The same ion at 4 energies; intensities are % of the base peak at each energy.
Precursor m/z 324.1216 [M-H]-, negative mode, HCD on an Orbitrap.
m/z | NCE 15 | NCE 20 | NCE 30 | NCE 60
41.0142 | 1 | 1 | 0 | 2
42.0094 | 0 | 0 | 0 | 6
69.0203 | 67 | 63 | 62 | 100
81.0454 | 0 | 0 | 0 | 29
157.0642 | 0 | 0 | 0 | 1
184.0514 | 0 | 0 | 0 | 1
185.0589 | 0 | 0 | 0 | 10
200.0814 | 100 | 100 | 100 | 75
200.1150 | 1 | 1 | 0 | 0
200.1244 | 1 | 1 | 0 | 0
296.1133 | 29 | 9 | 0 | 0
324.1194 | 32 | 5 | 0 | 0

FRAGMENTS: 81.0454 C4H5N2-; 69.0203 CHN4-
FORMULA: C15H15N7O2
SMILES: Cn1ccnc1C(=O)c1ccc(NC(=O)CCn2cnnn2)cc1
